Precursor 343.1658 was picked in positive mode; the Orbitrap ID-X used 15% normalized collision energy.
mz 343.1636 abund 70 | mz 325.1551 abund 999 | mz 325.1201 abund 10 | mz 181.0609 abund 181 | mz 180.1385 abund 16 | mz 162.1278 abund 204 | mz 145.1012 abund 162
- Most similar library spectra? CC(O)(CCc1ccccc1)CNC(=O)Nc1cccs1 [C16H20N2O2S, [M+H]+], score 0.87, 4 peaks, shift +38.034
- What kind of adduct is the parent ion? [M+H]+
- State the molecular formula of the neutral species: C19H22N2O4
- What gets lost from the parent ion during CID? H2O (water) to 325.1551
- Candidate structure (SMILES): CC(O)(CCc1ccccc1)CNC(=O)Nc1ccc2c(c1)OCO2
